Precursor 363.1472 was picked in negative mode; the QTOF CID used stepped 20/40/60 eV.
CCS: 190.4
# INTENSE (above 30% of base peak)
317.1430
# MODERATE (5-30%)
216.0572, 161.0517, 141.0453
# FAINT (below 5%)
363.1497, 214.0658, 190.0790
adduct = [M+HCOO]-
formula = C16H19FN4O2
precursor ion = C17H20FN4O4-
fragments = 317.1430 C16H18FN4O2-, 190.0790 C10H9FN3-, 161.0517 C9H6FN2-, 141.0453 C9H5N2-
smiles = CC1(NC(=O)NCc2ccc(-n3ccnc3)c(F)c2)CCOC1
